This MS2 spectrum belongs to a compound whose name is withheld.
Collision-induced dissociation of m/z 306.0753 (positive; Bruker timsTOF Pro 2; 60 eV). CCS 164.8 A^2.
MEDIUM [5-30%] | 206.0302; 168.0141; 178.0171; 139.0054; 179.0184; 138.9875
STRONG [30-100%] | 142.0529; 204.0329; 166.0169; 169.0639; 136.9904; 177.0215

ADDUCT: [M+H]+
FRAGMENTS: 204.0329 C10H7ClN3+, 166.0169 C7H5ClN3+, 136.9904 C6H2ClN2+
FORMULA: C13H12ClN5O2
GROUPS: alcohol, aniline nitrogen, nitrile, pyridine, pyrrolidine, aryl chloride
SMILES: Cc1noc(C2CC(O)CN2c2ccc(Cl)c(C#N)n2)n1
NAME: 3-chloro-6-[(2R,4R)-4-hydroxy-2-(3-methyl-1,2,4-oxadiazol-5-yl)pyrrolidin-1-yl]pyridine-2-carbonitrile
